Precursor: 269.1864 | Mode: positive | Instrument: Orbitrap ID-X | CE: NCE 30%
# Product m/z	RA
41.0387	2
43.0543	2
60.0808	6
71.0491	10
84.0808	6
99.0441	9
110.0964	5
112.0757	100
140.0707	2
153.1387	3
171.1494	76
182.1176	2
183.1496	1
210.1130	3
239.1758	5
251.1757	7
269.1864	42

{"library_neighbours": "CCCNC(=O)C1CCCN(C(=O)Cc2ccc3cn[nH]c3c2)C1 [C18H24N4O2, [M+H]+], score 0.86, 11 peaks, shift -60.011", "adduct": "[M+H]+", "formula": "C14H24N2O3", "fragments": "251.1757 C14H23N2O2+; 171.1494 C9H19N2O+; 112.0757 C6H10NO+; 99.0441 C5H7O2+; 71.0491 C4H7O+", "groups": "amide; piperidine", "smiles": "CCCNC(=O)C1CCN(C(=O)C2CCOC2)CC1"}
